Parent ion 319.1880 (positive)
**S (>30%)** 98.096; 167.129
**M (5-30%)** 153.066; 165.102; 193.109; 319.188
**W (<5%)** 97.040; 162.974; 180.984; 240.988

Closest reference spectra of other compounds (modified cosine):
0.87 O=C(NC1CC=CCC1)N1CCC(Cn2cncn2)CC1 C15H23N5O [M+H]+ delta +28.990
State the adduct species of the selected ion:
[M+H]+
What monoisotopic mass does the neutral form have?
318.1804
What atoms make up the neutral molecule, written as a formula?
C15H22N6O2
Interpreted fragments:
167.129 C8H15N4+, 153.066 C7H9N2O2+, 98.096 C6H12N+
Which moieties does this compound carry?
urea, piperidine
Inferred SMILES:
CC(C)c1cc(NC(=O)N2CCC(Cn3ccnn3)CC2)no1
Instrument:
Orbitrap ID-X
CE:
NCE 15
